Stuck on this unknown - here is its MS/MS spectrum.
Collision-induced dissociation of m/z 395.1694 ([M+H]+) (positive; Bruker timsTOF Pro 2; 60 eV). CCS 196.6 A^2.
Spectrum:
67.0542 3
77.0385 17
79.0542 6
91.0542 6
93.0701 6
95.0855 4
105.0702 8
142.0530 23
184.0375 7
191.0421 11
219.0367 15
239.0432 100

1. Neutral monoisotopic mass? 394.1617
2. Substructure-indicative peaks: 77.0385 = phenyl
3. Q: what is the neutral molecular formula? C19H21F3N4O2
4. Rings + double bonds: 10
5. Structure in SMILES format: c1ccccc1-n1nc(C(=O)NC2CC(N)C23CCOCC3)cc1C(F)(F)F
